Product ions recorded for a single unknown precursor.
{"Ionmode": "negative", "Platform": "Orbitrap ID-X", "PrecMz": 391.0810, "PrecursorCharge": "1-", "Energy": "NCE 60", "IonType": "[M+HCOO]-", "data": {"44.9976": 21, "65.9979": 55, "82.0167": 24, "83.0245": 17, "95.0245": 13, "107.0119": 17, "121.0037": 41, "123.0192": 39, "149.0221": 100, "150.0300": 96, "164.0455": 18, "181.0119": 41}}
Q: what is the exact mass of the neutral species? 346.0833. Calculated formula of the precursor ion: C17H16ClN4O5-. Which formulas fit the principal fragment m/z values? 121.0037 C5HN2O2-. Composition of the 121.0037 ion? C5HN2O2-. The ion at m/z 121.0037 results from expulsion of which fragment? C12H15ClN2O3. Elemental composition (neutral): C16H15ClN4O3. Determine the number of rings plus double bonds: 11. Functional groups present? amide; benzene ring; pyrimidine; aryl chloride. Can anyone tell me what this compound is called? N-[2-(2-CHLOROPHENYL)ETHYL]-2-{3-METHYL-4-OXO-4H,5H-[1,2]OXAZOLO[5,4-D]PYRIMIDIN-5-YL}ACETAMIDE. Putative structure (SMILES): Cc1noc2ncn(CC(=O)NCCc3ccccc3Cl)c(=O)c12.
